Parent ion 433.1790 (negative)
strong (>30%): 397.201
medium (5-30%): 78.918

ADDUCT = [M+Cl]-
CANDIDATE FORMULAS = C24H30O5 (+0.7 ppm), C12H31ClN10OS (+1.1 ppm), C17H36ClN2O4P (-1.3 ppm), C19H31ClN4O3 (+2.8 ppm); 35 CHNOPSFCl formulas within 5 ppm
FORMULA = C24H30O5
PRECURSOR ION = C24H30ClO5-
FRAGMENTS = 397.201 C24H29O5-
RDBE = 10
CLASS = Fatty alcohols
SMILES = CC#CCC(C)C(O)C=CC1C(O)CC2Oc3c(CCCC(=O)O)cccc3C21
NAME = beraprost
INSTRUMENT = Orbitrap ID-X
COLLISION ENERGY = NCE 15/20/60 merged
